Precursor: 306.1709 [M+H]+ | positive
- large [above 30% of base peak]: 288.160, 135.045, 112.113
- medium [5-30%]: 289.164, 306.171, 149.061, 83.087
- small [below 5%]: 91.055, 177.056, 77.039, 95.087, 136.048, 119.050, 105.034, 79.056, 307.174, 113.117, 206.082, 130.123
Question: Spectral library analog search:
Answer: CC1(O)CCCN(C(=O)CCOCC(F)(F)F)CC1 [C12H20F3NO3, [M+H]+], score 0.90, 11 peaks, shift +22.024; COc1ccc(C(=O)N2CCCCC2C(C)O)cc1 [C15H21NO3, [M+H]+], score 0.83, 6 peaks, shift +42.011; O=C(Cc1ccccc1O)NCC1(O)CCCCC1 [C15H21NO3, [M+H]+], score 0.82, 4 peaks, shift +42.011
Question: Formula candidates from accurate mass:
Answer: C10H20F5N5 (-0.9 ppm), C17H23NO4 (+3.0 ppm), C15H28FNS2 (-3.6 ppm), C11H24N5O3P (+6.4 ppm); 18 CHNOPSFCl formulas within 10 ppm
Question: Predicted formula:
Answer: C17H23NO4
Question: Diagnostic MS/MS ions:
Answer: 91.055 = benzyl/tropylium, 77.039 = phenyl
Question: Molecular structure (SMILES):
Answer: CC1(O)CCCN(C(=O)CCc2cccc3c2OCO3)CC1
Question: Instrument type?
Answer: Bruker timsTOF Pro 2
Question: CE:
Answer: 20/40/60 eV combined
Question: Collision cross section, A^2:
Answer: 168.8
